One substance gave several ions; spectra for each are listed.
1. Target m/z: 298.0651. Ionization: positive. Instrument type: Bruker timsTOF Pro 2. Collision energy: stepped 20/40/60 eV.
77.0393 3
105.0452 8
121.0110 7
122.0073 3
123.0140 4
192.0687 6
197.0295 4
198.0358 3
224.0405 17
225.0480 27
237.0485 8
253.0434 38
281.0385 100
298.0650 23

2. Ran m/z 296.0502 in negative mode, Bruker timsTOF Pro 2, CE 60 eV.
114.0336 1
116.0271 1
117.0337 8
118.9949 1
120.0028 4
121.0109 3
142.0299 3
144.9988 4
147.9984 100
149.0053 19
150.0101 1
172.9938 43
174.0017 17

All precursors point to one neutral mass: 297.0578 from 298.0651 as [M+H]+; 297.0575 from 296.0502 as [M-H]-.
- What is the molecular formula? C15H11N3O2S
- Which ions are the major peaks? from the [M-H]- precursor, 174.0017 C9H4NOS-, 172.9938 C9H3NOS-, 144.9988 C8H3NS-
- Which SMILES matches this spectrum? NC(=O)c1cc(-c2csc(-c3cccnc3)n2)ccc1O
